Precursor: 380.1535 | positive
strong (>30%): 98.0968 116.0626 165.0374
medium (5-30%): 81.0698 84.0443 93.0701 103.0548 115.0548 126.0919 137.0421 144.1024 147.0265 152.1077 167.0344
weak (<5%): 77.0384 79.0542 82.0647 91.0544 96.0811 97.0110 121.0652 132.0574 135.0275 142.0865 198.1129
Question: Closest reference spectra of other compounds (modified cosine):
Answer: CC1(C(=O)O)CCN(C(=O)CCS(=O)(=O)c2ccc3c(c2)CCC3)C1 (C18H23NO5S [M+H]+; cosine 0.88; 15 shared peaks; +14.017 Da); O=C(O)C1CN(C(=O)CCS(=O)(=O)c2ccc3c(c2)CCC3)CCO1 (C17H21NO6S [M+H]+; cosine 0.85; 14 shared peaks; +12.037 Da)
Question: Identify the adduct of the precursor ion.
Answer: [M+H]+
Question: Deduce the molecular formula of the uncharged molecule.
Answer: C19H25NO5S
Question: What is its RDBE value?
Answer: 8
Question: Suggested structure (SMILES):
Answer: CC1(C(=O)O)CCN(C(=O)CCS(=O)(=O)c2ccc3c(c2)CCC3)CC1
Question: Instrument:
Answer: Bruker timsTOF Pro 2
Question: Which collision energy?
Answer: 60 eV
Question: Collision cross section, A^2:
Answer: 195.4
